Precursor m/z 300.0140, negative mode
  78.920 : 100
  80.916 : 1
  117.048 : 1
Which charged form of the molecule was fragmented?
[M-H]-
Molecular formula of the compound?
C14H12BrN3
SMILES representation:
CC(Nc1ccc(C#N)cn1)c1ccccc1Br
MS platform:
Bruker timsTOF Pro 2
Energy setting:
60 eV
CCS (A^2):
161.6
